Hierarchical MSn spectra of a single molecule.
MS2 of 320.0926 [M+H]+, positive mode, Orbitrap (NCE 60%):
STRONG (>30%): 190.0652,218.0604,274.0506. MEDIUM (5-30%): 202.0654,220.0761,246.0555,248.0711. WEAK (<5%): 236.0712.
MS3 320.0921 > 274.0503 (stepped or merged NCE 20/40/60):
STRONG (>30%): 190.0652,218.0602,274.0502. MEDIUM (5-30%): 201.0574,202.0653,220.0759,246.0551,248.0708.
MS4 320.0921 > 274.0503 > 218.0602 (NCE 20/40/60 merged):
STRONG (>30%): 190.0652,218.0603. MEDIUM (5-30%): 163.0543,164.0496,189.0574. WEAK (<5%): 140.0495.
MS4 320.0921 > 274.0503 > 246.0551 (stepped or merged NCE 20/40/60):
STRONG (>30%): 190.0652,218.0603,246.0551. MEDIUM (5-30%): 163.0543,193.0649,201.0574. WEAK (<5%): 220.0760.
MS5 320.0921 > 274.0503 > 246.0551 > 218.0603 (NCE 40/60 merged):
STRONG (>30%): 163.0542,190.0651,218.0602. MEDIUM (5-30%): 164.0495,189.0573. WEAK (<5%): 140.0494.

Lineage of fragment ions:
C19H14NO4+ -(C2H6O)-> C17H8NO3+ -(C2O2)-> C15H8NO+
C19H14NO4+ -(C2H6O)-> C17H8NO3+ -(CO)-> C16H8NO2+ -(CO)-> C15H8NO+
FORMULA: C19H13NO4
CLASS: Benzenoids > Anthracenes
NAME: NQDI-1
SMILES: CCOC(=O)c1c2c3c(cccc3[nH]c1=O)C(=O)c1ccccc1-2
